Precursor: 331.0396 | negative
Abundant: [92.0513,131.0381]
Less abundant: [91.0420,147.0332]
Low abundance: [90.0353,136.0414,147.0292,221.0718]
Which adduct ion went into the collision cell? [M-H]-
Formula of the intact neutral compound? C15H12N2O5S
Predicted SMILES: O=C1Cc2cc(S(=O)(=O)Nc3cccc(C(=O)O)c3)ccc2N1
Chemical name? 3-(2-oxo-2,3-dihydro-1H-indole-5-sulfonamido)benzoic acid
MS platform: Bruker timsTOF Pro 2
Which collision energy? 60 eV
Collision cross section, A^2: 175.5
